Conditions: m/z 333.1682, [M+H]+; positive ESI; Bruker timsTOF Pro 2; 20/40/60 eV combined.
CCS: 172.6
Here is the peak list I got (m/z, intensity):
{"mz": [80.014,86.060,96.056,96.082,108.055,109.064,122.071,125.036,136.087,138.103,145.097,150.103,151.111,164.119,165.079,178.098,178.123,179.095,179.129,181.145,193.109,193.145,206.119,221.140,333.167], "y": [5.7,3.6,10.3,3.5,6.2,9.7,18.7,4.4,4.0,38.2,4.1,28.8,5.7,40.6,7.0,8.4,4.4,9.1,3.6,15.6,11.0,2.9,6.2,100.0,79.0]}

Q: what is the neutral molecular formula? C15H20N6O3
Compound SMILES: CC(NC(=O)Cn1[nH]c(=O)ccc1=O)c1nnc2n1CCCCC2
